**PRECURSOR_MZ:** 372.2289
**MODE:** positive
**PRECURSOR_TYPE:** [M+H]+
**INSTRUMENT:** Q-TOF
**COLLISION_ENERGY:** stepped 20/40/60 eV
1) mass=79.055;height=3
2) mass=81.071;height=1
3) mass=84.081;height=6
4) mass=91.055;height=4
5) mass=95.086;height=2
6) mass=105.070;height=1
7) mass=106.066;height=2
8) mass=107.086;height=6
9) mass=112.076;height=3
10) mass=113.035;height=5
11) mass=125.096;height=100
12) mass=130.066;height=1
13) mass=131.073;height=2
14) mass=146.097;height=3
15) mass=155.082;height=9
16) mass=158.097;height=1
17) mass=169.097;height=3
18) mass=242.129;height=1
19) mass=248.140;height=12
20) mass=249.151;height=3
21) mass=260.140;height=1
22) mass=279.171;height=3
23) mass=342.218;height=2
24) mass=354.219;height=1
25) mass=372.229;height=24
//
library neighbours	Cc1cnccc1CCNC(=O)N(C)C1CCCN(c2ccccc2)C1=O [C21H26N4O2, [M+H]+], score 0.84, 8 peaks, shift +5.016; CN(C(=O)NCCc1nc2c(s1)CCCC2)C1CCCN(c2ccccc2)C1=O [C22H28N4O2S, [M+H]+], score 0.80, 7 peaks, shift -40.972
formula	C21H29N3O3
smiles	C=C(C)C1OCCC1CNC(=O)N(C)C1CCCN(c2ccccc2)C1=O
